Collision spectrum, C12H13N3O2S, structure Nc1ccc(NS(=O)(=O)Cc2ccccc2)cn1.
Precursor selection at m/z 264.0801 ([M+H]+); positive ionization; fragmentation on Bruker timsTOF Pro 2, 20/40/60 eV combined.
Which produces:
small, <5%: 65.0387 81.0450 95.0606 [C5H7N2+] 106.0655 128.0284 [C4H6N3S+]
medium, 5-30%: 156.0233 [C5H6N3OS+]
large, >30%: 82.0527 91.0545 [C7H7+] 109.0639 200.1190 264.0808 [C12H14N3O2S+]
CCS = 158.6
